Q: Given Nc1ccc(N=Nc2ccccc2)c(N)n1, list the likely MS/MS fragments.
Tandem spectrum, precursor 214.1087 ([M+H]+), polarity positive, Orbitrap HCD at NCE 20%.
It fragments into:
214.109, 100 C11H12N5+
122.059, 18 C5H6N4+
95.049, 5
197.082, 3 C11H9N4+
198.090, 3 C11H10N4+
77.038, 3 C6H5+
108.055, 2 C5H6N3+
93.057, 2
